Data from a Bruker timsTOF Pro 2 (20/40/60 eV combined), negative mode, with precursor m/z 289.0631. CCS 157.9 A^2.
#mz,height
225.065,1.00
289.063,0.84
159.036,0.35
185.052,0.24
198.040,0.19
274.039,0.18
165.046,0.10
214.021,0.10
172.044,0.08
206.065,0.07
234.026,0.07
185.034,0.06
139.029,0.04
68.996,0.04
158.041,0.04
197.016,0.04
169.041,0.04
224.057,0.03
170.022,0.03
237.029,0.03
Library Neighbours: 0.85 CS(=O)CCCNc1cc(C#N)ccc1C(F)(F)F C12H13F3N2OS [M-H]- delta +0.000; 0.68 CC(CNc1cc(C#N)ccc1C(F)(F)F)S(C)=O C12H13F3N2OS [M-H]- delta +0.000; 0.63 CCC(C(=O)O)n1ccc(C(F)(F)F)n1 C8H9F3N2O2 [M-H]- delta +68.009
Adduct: [M-H]-
Formula: C12H13F3N2OS
Precursor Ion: C12H12F3N2OS-
Rdbe: 6
Smiles: CS(=O)CCCNc1ccc(C(F)(F)F)c(C#N)c1
